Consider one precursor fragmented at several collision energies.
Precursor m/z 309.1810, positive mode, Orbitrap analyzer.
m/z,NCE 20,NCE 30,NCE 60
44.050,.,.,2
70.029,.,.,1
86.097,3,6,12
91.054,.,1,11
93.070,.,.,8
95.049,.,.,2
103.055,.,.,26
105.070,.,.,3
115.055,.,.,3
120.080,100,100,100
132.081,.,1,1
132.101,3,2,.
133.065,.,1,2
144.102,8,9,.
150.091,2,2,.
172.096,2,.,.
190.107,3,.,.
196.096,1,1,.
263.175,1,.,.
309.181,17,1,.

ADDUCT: [M+H]+
FRAGMENTS: 120.080 C8H10N+, 103.055 C8H7+, 91.054 C7H7+, 86.097 C5H12N+
FORMULA: C16H24N2O4
NP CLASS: Amino acids and Peptides; Small peptides; Dipeptides
SMILES: CC(C)CC(NC(=O)C(O)C(N)Cc1ccccc1)C(=O)O
NAME: Bestatin
REPORTED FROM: Streptomyces olivoreticuli, Streptomyces abikoensis
